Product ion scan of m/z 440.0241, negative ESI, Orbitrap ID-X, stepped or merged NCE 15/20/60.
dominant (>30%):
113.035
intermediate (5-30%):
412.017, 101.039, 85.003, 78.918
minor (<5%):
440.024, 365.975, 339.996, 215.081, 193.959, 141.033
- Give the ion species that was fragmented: [M-H]-
- Top-ranked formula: C20H16BrN3O4
- Moieties: ester, imide, benzene ring, aryl bromide
- Tentative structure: CCOC(=O)C1=NNC2(c3ccccc3)C(=O)N(c3cccc(Br)c3)C(=O)C12
